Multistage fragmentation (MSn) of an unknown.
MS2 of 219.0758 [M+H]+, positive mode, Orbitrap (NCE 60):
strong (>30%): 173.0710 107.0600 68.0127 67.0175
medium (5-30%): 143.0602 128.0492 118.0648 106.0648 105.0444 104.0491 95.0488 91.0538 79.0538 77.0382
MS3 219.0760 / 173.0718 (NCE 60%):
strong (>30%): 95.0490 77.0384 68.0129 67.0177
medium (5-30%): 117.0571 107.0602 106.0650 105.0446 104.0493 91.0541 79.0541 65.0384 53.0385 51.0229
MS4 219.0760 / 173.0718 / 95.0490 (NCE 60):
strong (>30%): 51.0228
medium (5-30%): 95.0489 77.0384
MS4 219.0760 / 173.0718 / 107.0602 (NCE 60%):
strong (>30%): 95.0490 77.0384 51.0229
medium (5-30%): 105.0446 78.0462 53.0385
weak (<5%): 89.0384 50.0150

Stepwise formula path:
C11H11N2O3+, minus CH2O2 gives C10H9N2O+
Formula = C11H10N2O3
Smiles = c1cccc(N2N=C(CC(=O)O)CC2=O)c1
